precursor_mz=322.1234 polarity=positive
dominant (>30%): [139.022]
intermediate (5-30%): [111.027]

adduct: [M+H]+
formula: C15H19N3O3S
smiles: COC1CC(c2nc(C)no2)N(C(=O)c2cc(C)sc2C)C1
instrument: Bruker timsTOF Pro 2
collision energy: 40 eV
